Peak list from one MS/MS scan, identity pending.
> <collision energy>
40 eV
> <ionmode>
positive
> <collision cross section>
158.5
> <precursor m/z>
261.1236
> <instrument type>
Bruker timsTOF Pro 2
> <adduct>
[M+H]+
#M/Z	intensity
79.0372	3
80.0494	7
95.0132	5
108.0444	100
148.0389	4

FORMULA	C14H16N2O3
SMILES	CC(C)Oc1ncccc1CNC(=O)c1ccoc1
NAME	N-{[2-(propan-2-yloxy)pyridin-3-yl]methyl}furan-3-carboxamide
